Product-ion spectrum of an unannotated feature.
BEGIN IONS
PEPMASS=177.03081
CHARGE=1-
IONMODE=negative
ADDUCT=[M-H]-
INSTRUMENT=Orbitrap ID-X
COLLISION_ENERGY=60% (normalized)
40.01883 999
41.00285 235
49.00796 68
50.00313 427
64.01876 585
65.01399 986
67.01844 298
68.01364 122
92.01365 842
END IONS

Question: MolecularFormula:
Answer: C8H6N2O3
Question: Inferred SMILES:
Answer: c1ccc(-c2cc(C(=O)O)n[nH]2)o1
